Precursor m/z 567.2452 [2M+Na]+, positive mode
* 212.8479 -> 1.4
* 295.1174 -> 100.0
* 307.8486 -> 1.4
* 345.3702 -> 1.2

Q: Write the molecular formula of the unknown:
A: C14H16N4O2
Q: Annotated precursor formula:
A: C28H32N8NaO4+
Q: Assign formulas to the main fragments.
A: 295.1174 C14H16N4NaO2+
Q: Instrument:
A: Bruker timsTOF Pro 2
Q: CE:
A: 20/40/60 eV combined
Q: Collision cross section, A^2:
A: 289.8
